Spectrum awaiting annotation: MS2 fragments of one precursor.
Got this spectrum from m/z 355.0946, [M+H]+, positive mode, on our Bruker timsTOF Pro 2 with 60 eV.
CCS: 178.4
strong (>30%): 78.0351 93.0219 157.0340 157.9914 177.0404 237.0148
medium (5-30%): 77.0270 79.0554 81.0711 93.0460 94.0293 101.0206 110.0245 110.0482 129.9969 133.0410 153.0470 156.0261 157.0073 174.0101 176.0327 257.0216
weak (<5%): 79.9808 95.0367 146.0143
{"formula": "C13H17F3N2O4S", "groups": "alcohol; sulfonamide; pyridine; trifluoromethyl", "smiles": "C1(NS(=O)(=O)c2ccc(OCC(F)(F)F)nc2)CCCCC1O", "name": "N-[(1S,2S)-2-hydroxycyclohexyl]-6-(2,2,2-trifluoroethoxy)pyridine-3-sulfonamide"}
